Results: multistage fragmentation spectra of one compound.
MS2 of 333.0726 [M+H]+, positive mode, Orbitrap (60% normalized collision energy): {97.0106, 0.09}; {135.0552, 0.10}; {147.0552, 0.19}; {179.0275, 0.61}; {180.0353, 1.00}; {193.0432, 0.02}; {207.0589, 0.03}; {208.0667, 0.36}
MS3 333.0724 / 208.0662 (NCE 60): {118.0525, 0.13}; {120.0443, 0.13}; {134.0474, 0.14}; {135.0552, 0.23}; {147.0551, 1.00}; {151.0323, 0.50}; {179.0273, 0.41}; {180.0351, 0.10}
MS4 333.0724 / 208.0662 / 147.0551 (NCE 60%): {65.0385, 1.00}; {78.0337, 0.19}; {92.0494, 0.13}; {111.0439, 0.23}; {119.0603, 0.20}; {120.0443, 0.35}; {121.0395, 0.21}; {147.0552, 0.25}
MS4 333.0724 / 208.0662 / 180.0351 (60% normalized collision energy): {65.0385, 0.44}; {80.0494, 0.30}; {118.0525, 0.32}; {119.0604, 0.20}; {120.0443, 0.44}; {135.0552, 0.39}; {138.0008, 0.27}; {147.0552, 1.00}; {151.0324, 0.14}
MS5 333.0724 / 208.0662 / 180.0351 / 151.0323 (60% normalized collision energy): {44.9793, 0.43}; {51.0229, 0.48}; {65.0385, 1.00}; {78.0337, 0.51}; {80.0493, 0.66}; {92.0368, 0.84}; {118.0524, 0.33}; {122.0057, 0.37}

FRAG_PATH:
C16H17N2O2S2+, minus C6H5OS gives C10H12N2OS+, minus C2H5S gives C8H7N2O+
C16H17N2O2S2+, minus C6H5OS gives C10H12N2OS+, minus C2H4 gives C8H8N2OS+, minus CHO gives C7H7N2S+
Q: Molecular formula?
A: C16H16N2O2S2
Q: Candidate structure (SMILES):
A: CCOc1ccc2c(c1)nc(SCC(=O)c1cccs1)n2C
